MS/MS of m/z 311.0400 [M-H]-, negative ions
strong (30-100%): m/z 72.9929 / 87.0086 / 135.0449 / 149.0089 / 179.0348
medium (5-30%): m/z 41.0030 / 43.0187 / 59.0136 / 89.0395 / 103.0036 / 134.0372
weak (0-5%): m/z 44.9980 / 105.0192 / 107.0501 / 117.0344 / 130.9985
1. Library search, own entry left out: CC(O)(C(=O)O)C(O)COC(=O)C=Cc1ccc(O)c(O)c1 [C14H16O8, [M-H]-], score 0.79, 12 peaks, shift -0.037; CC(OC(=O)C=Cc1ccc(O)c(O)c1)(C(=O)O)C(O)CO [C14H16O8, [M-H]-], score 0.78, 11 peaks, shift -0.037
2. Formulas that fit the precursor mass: C13H12O9 (-2.7 ppm), C15H15ClFO2P (-3.0 ppm), C10H12F3N2O4P (-4.5 ppm); 38 CHNOPSFCl formulas within 5 ppm
3. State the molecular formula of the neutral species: C13H12O9
4. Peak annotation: 179.0348 C9H7O4-; 149.0089 C4H5O6-; 135.0449 C8H7O2-
5. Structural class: Phenylpropanoids and polyketides > Cinnamic acids and derivatives > Hydroxycinnamic acids and derivatives
6. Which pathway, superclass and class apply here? Shikimates and Phenylpropanoids; Phenylpropanoids (C6-C3); Cinnamic acids and derivatives
7. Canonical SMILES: O=C(C=Cc1ccc(O)c(O)c1)OC(C(=O)O)C(O)C(=O)O
8. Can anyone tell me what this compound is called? caftaric acid
9. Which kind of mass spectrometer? Orbitrap ID-X, MSn scans merged into one pseudo-MS2
10. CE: NCE 15/20/40/60 merged
